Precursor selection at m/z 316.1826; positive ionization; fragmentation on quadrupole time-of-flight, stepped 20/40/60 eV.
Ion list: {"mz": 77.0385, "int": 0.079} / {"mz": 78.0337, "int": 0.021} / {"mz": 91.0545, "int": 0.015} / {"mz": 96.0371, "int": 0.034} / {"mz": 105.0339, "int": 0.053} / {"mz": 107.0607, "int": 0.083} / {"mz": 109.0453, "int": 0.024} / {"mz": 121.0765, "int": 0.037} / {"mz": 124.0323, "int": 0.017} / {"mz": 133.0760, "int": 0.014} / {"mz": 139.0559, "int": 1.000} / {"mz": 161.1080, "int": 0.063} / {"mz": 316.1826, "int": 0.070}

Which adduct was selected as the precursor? [M+H]+
Peak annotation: 139.0559 C8H8FO+, 121.0765 C7H9N2+, 107.0607 C6H7N2+, 105.0339 C7H5O+, 77.0385 C6H5+
Diagnostic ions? 109.0453 = fluorobenzyl; 77.0385 = phenyl
Top-ranked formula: C18H22FN3O
Canonical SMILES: COc1ccc(CNC2CCN(c3ccccn3)CC2)cc1F
